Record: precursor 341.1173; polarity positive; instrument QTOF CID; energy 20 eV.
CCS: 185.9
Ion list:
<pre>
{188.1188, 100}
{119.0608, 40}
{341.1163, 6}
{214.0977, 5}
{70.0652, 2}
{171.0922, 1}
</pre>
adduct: [M+H]+
neutral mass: 340.1091
formula: C18H17ClN4O
fragments: 214.0977 C12H12N3O+; 188.1188 C11H14N3+; 119.0608 C7H7N2+
diagnostic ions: 70.0652 = pyrrolinium (proline/pyrrolidine immonium)
name: 2-(1H-1,3-benzodiazol-2-yl)-N-(3-chlorophenyl)pyrrolidine-1-carboxamide
smiles: c1(Cl)cccc(NC(=O)N2CCCC2c2nc3ccccc3[nH]2)c1
